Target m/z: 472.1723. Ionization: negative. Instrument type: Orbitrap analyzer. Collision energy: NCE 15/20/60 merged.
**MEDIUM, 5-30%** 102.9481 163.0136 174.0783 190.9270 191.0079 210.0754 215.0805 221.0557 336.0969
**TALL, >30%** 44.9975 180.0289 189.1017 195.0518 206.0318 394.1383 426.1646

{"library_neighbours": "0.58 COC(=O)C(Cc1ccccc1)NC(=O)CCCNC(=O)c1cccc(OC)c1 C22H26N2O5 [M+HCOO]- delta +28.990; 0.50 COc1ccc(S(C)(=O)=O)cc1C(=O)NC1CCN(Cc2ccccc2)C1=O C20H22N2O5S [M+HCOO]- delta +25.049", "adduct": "[M+HCOO]-", "candidate_formulas": "C22H25N3O6 (-0.6 ppm), C17H25F4N3O5 (+2.5 ppm), C16H31Cl2N5O4 (-2.8 ppm); 73 CHNOPSFCl formulas within 5 ppm", "formula": "C22H25N3O6", "precursor_ion": "C23H26N3O8-", "fragments": "44.9975 CHO2-", "class": "Benzenoids > Benzene and substituted derivatives > Benzoic acids and derivatives", "smiles": "COC(=O)c1cc(OC)c(OC)cc1NC(=O)NCCc1c[nH]c2ccc(OC)cc12"}
